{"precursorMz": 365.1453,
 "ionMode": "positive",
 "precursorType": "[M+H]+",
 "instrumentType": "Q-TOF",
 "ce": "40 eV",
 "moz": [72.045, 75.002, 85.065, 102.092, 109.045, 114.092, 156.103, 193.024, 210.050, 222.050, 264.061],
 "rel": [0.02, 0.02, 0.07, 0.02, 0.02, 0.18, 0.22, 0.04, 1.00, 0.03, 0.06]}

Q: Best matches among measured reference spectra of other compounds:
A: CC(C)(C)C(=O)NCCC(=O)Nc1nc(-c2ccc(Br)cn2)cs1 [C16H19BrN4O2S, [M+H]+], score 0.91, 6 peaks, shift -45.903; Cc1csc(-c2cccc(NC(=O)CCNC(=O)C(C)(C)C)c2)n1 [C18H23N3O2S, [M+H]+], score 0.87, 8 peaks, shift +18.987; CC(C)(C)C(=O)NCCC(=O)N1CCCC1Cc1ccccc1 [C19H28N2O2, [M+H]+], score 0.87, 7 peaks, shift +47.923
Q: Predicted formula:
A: C17H21FN4O2S
Q: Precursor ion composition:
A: C17H22FN4O2S+
Q: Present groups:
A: amide, benzene ring, aryl fluoride
Q: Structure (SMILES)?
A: CC(C)(C)C(=O)NCCC(=O)Nc1nnc(Cc2cccc(F)c2)s1
Q: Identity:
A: N-[2-({5-[(3-fluorophenyl)methyl]-1,3,4-thiadiazol-2-yl}carbamoyl)ethyl]-2,2-dimethylpropanamide
